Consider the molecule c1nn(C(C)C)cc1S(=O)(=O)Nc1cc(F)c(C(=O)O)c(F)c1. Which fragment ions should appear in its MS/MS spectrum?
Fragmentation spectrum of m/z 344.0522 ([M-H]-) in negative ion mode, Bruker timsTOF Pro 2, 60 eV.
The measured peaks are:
67.0306 6
87.0119 100
93.0460 3
98.0037 3
99.0114 3
107.0172 8
109.0776 8
125.0143 3
126.0214 24
127.0239 60
128.0313 19
129.9835 5
146.0282 8
153.0326 10
166.0366 4
173.0389 6
206.0533 5
228.9880 3
258.0158 5
270.0154 8
CCS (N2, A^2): 174.2
